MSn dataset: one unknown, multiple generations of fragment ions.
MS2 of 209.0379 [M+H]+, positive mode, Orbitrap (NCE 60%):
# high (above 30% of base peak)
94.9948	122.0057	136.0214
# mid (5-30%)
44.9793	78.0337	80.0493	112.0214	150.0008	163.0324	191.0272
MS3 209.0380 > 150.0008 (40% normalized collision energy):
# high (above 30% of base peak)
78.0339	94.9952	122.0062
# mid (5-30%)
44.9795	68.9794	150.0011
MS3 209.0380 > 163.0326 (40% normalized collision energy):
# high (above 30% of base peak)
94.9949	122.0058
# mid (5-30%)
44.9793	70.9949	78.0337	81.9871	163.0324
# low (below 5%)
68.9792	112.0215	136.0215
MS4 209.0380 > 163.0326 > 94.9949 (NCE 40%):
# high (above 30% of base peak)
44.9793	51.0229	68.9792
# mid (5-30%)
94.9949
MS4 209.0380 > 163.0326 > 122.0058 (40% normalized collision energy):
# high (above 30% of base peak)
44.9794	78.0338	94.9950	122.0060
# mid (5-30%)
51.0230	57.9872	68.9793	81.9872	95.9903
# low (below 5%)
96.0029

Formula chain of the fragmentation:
C9H9N2O2S+ -(C2H5NO)-> C7H4NOS+
C9H9N2O2S+ -(CH2O2)-> C8H7N2S+ -(C2H3N)-> C6H4NS+
1. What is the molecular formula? C9H8N2O2S
2. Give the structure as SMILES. Cc1nc(-c2c[nH]c(C(=O)O)c2)cs1
